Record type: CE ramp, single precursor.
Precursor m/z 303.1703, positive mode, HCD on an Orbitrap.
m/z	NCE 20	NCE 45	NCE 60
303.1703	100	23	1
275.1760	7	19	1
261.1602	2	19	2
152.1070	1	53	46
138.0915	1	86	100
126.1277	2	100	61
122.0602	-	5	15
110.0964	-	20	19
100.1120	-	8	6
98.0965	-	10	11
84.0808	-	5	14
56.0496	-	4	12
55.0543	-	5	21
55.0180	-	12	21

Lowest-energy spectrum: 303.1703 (C17H23N2O3+) on top. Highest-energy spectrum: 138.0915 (C8H12NO+) on top.
{"adduct": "[M+H]+", "fragments": "275.1760 C16H23N2O2+, 261.1602 C15H21N2O2+, 152.1070 C9H14NO+, 138.0915 C8H12NO+, 126.1277 C8H16N+, 122.0602 C7H8NO+, 110.0964 C7H12N+, 98.0965 C6H12N+", "formula": "C17H22N2O3", "smiles": "COc1ccc(N2C(=O)CC(N3CCC(C)CC3)C2=O)cc1"}
